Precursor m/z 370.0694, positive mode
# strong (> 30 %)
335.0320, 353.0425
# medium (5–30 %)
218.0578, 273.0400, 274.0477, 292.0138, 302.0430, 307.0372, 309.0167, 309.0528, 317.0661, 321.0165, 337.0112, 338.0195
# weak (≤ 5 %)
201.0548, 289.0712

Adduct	[M+NH4]+
Formula	C16H13ClO7
Fragments	353.0425 C16H14ClO7+; 338.0195 C15H11ClO7+; 335.0320 C16H12ClO6+; 317.0661 C16H13O7+; 309.0528 C15H14ClO5+; 309.0167 C14H10ClO6+; 307.0372 C15H12ClO5+; 292.0138 C14H9ClO5+
Neutral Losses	H3N (ammonia from the adduct) to 353.0425
Class	Phenylpropanoids and polyketides > Isocoumarins and derivatives
Np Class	Shikimates and Phenylpropanoids; Coumarins
Smiles	c1c(OC)cc2c3c(oc(=O)c2c1O)C(=O)C(OC)=C(Cl)C3(C)O
Name	(1R)-2-chloro-1,7-dihydroxy-3,9-dimethoxy-1-methylbenzo[c]chromene-4,6-dione
Reported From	Rhizopycnis vagum
Instrument	Orbitrap ID-X, MSn scans merged into one pseudo-MS2
Collision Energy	NCE 15/20/40/60 merged
